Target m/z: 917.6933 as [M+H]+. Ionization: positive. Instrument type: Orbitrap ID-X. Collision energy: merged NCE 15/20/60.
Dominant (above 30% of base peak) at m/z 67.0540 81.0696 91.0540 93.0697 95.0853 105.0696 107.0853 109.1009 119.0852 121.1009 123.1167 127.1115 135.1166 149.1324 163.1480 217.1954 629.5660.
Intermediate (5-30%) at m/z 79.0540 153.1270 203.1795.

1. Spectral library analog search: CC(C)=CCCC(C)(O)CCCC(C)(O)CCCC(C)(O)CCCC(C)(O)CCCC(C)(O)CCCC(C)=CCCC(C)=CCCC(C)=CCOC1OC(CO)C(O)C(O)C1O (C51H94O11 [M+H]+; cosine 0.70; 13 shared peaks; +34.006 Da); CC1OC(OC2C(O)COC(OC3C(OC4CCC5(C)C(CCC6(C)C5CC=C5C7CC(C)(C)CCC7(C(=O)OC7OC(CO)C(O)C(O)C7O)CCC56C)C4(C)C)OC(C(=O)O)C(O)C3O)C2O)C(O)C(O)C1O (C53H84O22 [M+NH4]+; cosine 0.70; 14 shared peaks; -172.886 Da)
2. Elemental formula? C51H96O13
3. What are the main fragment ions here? 217.1954 C16H25+; 149.1324 C11H17+; 127.1115 C8H15O+; 123.1167 C9H15+; 109.1009 C8H13+; 107.0853 C8H11+; 81.0696 C6H9+; 67.0540 C5H7+
4. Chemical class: Prenol lipids / Polyterpenoids
5. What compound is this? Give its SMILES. CC(C)=CCCC(C)(O)CCCC(C)(O)CCCC(C)(O)CCCC(C)(O)CCCC(C)(O)CCCC(C)(O)C(O)CCC(C)=CCCC(C)=CCOC1OC(CO)C(O)C(O)C1O
